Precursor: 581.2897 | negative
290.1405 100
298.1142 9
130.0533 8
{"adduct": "[2M-H]-", "neutral_mass": "291.1471", "formula": "C16H21NO4", "instrument": "Bruker timsTOF Pro 2", "collision_energy": "20 eV"}
